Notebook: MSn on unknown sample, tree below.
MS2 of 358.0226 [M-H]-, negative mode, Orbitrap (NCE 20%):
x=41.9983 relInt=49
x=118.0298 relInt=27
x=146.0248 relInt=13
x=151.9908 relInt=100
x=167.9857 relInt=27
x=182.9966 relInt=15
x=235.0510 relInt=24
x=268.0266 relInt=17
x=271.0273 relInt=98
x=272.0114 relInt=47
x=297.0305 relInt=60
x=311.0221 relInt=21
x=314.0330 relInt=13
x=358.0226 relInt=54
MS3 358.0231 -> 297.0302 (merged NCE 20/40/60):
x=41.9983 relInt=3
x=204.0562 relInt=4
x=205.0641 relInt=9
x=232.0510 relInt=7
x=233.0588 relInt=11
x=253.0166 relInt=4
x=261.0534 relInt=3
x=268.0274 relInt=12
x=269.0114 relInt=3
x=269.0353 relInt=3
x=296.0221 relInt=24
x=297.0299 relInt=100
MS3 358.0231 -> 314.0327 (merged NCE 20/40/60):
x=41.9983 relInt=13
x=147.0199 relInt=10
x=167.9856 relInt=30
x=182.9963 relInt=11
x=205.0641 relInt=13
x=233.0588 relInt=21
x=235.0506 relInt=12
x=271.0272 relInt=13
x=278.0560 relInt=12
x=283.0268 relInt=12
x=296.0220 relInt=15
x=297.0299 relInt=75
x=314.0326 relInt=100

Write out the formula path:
C16H9ClN3O5- -(CHO3)-> C15H8ClN3O2-
C16H9ClN3O5- -(CO2)-> C15H9ClN3O3-
Q: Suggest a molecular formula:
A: C16H10ClN3O5
Q: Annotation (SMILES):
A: O=C1NC(=O)C(c2ccccc2[N+](=O)[O-])=C1Nc1ccc(O)c(Cl)c1
